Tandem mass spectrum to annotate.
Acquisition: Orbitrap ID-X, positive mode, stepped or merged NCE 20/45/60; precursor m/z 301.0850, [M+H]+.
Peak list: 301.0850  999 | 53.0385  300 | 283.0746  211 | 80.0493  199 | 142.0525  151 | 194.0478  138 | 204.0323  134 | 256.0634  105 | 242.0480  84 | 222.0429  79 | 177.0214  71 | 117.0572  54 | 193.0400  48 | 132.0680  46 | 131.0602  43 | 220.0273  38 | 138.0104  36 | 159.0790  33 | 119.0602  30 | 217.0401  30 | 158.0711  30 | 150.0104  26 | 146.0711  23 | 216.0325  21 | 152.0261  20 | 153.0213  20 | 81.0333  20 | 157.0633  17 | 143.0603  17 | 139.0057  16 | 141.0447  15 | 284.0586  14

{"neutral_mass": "300.0778", "precursor_ion": "C15H14ClN4O+", "fragments": "283.0746 C15H12ClN4+, 256.0634 C14H11ClN3+, 242.0480 C13H9ClN3+, 204.0323 C10H7ClN3+, 194.0478 C9H9ClN3+, 142.0525 C9H6N2+, 80.0493 C5H6N+, 53.0385 C4H5+", "neutral_losses": "H2O (water) to 283.0746; CH3NO (formamide (or NH3 + CO)) to 256.0634", "formula": "C15H13ClN4O", "rdbe": "11", "groups": "amide; nitrile; benzene ring; pyrazole; aryl chloride", "smiles": "N#CC1(CC(=O)Nc2ccn(-c3ccccc3Cl)n2)CC1"}
